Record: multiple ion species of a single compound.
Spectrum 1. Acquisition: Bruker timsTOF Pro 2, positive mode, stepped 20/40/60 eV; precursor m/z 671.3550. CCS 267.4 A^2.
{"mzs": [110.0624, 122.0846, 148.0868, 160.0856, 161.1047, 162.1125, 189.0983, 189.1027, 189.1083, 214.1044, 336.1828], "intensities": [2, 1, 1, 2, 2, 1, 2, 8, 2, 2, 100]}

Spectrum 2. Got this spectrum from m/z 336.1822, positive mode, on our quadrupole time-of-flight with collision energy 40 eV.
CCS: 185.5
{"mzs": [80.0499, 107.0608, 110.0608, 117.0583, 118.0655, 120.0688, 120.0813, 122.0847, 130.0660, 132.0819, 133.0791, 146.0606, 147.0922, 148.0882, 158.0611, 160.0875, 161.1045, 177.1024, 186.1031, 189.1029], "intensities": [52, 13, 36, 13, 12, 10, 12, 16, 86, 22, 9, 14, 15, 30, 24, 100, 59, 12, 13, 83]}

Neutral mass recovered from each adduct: 335.1739 from 671.3550 as [2M+H]+, 335.1749 from 336.1822 as [M+H]+.
What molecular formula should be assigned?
C19H21N5O
For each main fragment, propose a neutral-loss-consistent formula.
from the [2M+H]+ precursor, 336.1828 C19H22N5O+, 189.1027 C11H13N2O+
Which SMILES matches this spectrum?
Cc1cc(C)c(C#N)c(NCC2CC(=O)N(C)C2c2ccncc2)n1
